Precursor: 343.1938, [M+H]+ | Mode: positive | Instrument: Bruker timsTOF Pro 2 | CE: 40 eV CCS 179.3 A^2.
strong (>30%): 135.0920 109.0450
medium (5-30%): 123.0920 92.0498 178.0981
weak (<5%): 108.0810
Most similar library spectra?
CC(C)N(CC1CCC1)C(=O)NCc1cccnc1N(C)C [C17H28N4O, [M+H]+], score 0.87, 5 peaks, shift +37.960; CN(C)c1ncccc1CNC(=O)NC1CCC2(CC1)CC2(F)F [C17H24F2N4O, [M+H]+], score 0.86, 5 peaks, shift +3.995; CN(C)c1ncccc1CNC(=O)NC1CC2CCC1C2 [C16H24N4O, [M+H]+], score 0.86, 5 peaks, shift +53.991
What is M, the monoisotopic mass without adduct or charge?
342.1856
Determine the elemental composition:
C19H23FN4O
Major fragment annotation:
178.0981 C9H12N3O+; 135.0920 C8H11N2+; 123.0920 C7H11N2+; 109.0450 C7H6F+; 92.0498 C6H6N+
Which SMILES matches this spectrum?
CN(C)c1ncccc1CNC(=O)N(Cc1ccccc1F)C1CC1
